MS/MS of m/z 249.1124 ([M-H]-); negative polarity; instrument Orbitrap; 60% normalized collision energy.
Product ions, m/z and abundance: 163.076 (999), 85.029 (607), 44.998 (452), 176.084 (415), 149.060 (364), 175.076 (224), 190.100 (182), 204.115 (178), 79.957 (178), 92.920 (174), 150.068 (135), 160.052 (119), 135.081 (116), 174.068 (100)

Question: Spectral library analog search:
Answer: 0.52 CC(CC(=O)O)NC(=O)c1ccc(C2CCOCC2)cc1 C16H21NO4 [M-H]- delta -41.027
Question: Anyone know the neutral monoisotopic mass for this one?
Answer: 250.1205
Question: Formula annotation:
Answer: C14H18O4
Question: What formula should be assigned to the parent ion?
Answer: C14H17O4-
Question: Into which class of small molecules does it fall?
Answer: 1-benzopyrans
Question: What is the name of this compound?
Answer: Trolox
Question: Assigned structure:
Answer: Cc1c(C)c2c(c(C)c1O)CCC(C)(C(=O)O)O2
